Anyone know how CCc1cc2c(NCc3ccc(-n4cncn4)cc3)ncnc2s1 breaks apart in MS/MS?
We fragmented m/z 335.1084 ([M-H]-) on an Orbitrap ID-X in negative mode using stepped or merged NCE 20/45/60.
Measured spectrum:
MINOR [up to 5%]: [135.0016 [C6H3N2S-], 136.0220, 152.0510, 162.0124 [C7H4N3S-], 176.0281 [C8H6N3S-], 279.0701, 289.0297]
MODERATE [5 to 30%]: [68.0248 [C2H2N3-], 117.0452, 144.0560 [C8H6N3-], 150.0250 [C7H6N2S-], 163.0328 [C8H7N2S-]]
MAJOR [over 30%]: [335.1083 [C17H15N6S-]]
